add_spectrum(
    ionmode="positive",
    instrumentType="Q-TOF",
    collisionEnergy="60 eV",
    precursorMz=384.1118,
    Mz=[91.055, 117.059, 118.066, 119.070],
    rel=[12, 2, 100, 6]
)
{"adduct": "[M+H]+", "formula": "C20H18ClN3O3", "name": "1-[(2S)-2-[3-(3-chloro-4-ethoxyphenyl)-1,2,4-oxadiazol-5-yl]-2,3-dihydro-1H-indol-1-yl]ethan-1-one", "smiles": "CCOc1ccc(-c2noc(C3Cc4ccccc4N3C(C)=O)n2)cc1Cl"}
